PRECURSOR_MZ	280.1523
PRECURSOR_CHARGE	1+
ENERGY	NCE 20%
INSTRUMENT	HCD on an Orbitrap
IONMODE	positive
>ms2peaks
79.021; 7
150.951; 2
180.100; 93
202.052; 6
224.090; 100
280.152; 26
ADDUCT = [M+Na]+
NEUTRAL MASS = 257.1627
FORMULA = C13H23NO4
SMILES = CCOC(=O)C1CCCN(C(=O)OC(C)(C)C)C1
